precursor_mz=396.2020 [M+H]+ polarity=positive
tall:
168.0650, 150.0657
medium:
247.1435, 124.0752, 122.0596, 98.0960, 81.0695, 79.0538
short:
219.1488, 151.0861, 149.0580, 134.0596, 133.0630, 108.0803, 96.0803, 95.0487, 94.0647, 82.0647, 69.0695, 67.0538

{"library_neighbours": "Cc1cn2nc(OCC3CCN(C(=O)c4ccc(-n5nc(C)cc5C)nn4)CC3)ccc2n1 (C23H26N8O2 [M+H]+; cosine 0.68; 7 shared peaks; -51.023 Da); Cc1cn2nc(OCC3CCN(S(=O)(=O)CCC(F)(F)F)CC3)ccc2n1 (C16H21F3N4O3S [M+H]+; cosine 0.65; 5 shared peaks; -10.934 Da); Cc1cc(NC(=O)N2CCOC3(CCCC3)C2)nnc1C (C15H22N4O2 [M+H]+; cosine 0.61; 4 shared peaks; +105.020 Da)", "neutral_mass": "395.1957", "formula": "C21H25N5O3", "precursor_ion": "C21H26N5O3+", "fragments": "247.1435 C14H19N2O2+, 150.0657 C7H8N3O+, 98.0960 C6H12N+", "smiles": "Cc1cn2nc(OCC3CCN(C(=O)c4noc5c4CCCC5)CC3)ccc2n1", "instrument": "Orbitrap ID-X", "collision_energy": "60% (normalized)"}
